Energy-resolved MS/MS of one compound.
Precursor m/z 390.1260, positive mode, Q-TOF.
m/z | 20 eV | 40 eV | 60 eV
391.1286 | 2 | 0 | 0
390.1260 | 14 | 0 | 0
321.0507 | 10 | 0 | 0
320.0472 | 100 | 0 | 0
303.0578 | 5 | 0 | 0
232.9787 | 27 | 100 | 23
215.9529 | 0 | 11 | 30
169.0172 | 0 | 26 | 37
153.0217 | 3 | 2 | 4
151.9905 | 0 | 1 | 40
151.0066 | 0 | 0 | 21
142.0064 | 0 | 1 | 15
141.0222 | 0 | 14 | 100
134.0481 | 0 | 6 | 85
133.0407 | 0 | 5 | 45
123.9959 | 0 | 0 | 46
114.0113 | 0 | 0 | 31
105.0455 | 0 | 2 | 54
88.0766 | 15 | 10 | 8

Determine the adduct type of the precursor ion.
[M+H]+
Main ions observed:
320.0472 C11H15ClN3O4S+, 215.9529 C7H3ClNO3S+, 169.0172 C7H6ClN2O+, 151.9905 C7H3ClNO+, 88.0766 C4H10NO+
Q: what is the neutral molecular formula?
C16H24ClN3O4S
Can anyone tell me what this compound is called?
2-chloro-4-{[(3-methoxyazetidin-1-yl)sulfonyl]amino}-N-(2-methylbutan-2-yl)benzamide
Inferred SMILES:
CCC(C)(C)NC(=O)c1ccc(NS(=O)(=O)N2CC(OC)C2)cc1Cl
